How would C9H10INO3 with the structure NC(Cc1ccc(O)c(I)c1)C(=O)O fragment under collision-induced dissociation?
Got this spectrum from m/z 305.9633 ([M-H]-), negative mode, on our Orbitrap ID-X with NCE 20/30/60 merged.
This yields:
126.9045:100[I-] 134.0608:5[C8H8NO-] 218.9301:4[C6H4IO-] 244.9456:4[C8H6IO-] 288.9357:4[C9H6IO3-] 305.9619:25[C9H9INO3-]
